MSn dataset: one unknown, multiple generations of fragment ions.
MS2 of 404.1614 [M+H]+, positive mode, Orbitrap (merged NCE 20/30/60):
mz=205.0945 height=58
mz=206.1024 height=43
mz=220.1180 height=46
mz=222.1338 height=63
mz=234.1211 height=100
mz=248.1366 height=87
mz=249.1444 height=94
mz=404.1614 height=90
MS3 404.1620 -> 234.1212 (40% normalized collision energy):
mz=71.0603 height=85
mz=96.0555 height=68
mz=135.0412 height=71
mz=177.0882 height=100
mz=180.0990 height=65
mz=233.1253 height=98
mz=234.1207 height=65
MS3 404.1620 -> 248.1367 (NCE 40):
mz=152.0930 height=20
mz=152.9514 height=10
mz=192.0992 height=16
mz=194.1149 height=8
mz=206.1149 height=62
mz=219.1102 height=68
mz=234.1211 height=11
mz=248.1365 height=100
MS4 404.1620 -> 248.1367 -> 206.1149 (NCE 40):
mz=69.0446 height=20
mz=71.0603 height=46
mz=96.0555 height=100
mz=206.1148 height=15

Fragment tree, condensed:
C16H22N9O2S+ -(C8H10O2S)-> C8H12N9+
C16H22N9O2S+ -(C7H8O2S)-> C9H14N9+ -(CH2N2)-> C8H12N7+
Proposed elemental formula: C16H21N9O2S. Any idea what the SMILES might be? Cc1ccc(S(=O)(=O)N(c2nc(N(C)C)nc(N(C)C)n2)n2cnnc2)cc1.
